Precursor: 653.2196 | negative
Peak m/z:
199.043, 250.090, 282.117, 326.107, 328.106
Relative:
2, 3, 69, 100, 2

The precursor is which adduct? [2M-H]-. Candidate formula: C15H21NO5S. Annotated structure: COc1cc(C)cc(C)c1S(=O)(=O)N1CC(C)C(C(=O)O)C1. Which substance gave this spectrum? rac-(3R,4R)-1-(2-methoxy-4,6-dimethylbenzenesulfonyl)-4-methylpyrrolidine-3-carboxylic acid. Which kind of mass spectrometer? Bruker timsTOF Pro 2. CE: 20/40/60 eV combined. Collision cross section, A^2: 234.2.
